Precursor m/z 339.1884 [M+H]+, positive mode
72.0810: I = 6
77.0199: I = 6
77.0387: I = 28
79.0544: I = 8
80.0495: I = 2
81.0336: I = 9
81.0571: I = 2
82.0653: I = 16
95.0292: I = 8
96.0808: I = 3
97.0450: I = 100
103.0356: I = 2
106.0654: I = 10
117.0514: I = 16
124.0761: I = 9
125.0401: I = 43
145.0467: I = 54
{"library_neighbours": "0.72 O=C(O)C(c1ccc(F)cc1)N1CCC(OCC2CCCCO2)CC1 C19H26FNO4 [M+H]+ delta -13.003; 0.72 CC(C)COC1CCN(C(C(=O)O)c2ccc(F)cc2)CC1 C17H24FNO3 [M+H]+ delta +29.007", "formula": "C18H24F2N2O2", "fragments": "145.0467 C7H7F2O+, 125.0401 C7H6FO+, 117.0514 C6H7F2+, 106.0654 C7H8N+, 97.0450 C6H6F+, 82.0653 C5H8N+, 81.0336 C5H5O+, 77.0387 C6H5+", "smiles": "N(CC(c1ccc(C)o1)N1CCCC1)C(=O)C1C2CC(F)(F)CC21", "instrument": "Bruker timsTOF Pro 2", "collision_energy": "60 eV", "ccs": "183.2"}
